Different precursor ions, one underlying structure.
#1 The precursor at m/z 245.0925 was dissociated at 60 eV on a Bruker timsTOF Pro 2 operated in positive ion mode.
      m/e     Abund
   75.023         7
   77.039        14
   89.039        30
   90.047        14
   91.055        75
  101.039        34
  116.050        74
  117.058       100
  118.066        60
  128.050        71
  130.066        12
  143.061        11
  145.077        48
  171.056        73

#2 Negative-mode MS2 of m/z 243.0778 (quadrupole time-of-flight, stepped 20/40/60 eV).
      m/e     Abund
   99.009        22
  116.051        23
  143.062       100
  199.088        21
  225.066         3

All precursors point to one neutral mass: 244.0852 from 245.0925 as [M+H]+, 244.0851 from 243.0778 as [M-H]-.
formula	C13H12N2O3
fragments	from the [M-H]- precursor, 225.066 C13H9N2O2-, 199.088 C12H11N2O-, 143.062 C9H7N2-, 99.009 C4H3O3-
smiles	O=C(O)CCC(=O)Nc1cnc2ccccc2c1
name	3-[(quinolin-3-yl)carbamoyl]propanoic acid
